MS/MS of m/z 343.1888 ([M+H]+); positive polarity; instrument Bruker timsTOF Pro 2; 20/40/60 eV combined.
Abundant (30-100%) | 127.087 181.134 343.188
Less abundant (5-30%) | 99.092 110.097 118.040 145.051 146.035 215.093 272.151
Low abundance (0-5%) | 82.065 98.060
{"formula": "C17H22N6O2", "smiles": "CN1CCC(N2CCC(NC(=O)c3ccc4nc[nH]c4n3)CC2)C1=O"}
